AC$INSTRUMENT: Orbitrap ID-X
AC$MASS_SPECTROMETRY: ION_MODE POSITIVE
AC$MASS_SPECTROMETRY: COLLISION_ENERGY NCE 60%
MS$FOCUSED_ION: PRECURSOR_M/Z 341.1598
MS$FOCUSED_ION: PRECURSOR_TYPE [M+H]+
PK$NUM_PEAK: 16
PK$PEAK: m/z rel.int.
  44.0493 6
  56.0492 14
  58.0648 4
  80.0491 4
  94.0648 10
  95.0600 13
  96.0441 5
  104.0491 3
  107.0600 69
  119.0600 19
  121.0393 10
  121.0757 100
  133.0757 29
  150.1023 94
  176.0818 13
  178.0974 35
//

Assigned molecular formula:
C18H20N4O3
Propose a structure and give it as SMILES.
O(CC)c1ccc(NC(=O)N2CCN(c3cccnc3)C(=O)C2)cc1
